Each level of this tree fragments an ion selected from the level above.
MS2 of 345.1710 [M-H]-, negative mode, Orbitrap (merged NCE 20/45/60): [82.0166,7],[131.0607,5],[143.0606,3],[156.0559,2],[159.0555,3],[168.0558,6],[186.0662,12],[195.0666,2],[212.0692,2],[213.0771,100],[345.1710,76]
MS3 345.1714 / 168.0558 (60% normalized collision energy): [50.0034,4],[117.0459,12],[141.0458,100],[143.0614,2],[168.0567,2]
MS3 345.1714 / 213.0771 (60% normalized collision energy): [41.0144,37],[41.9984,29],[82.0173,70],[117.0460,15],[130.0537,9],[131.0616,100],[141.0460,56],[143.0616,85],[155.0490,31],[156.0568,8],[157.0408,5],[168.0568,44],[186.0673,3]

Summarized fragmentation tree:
C21H21N4O-, minus C11H15NO gives C10H6N3-
C21H21N4O-, minus C10H12 gives C11H9N4O-
1. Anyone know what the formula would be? C21H22N4O
2. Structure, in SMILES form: c1(C2=C(O)CN(C(C)CCc3ccccc3)C2=N)nc2ccccc2[nH]1
